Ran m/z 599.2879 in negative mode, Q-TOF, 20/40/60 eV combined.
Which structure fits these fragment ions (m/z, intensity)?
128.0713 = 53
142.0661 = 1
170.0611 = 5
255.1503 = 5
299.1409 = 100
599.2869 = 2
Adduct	[2M-H]-
Formula	C17H20N2O3
Smiles	Cc1ccc2c(CC(=O)N3CCCC(C(=O)O)C3)c[nH]c2c1
